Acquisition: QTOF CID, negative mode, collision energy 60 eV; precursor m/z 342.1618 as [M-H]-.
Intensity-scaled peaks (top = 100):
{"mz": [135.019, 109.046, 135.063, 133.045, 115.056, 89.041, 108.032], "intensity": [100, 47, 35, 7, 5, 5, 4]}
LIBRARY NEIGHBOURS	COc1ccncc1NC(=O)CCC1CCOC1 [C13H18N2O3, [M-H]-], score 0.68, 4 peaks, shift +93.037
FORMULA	C19H22FN3O2
RDBE	10
SMILES	O=C(Nc1cccnc1OC)N1CCC(Cc2cccc(F)c2)CC1
